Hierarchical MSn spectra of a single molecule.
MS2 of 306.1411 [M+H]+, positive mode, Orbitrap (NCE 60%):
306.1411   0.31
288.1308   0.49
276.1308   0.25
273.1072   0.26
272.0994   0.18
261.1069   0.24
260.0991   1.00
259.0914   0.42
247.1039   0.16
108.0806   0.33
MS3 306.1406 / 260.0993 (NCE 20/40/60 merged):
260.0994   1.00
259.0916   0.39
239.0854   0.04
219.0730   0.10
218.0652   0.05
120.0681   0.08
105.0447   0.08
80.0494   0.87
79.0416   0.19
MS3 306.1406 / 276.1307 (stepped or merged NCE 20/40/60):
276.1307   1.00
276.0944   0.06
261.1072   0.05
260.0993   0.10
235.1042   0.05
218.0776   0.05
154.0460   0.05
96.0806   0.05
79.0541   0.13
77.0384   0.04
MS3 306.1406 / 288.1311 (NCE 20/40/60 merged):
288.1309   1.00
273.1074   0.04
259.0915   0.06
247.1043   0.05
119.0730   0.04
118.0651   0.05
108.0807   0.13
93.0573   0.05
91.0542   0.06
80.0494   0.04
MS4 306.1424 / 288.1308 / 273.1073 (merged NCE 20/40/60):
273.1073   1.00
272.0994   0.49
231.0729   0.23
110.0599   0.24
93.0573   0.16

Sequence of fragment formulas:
C16H18F2N3O+, minus C2H6O gives C14H12F2N3+
C16H18F2N3O+, minus CH2O gives C15H16F2N3+
C16H18F2N3O+, minus H2O gives C16H16F2N3+, minus CH3 gives C15H13F2N3+
formula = C16H17F2N3O
smiles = Cc1nc(Nc2ccc(F)cc2F)cc(C2CCOCC2)n1
